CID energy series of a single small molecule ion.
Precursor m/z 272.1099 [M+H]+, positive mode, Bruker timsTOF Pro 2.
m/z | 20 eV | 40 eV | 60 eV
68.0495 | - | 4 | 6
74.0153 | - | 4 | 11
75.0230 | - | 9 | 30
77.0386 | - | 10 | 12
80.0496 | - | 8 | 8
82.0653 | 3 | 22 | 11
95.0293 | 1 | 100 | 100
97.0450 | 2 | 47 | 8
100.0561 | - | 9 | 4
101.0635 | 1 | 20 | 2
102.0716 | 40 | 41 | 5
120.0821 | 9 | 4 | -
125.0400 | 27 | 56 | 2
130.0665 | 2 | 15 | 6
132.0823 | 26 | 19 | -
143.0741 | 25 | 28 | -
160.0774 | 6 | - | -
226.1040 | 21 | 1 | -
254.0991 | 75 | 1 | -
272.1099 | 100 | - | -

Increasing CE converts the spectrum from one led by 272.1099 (C13H16F2NO3+) to one led by 95.0293 (C6H4F+).
- Formula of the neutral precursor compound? C13H15F2NO3
- Tentative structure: O=C(COc1cccc(F)c1)N1CC(F)CC1CO
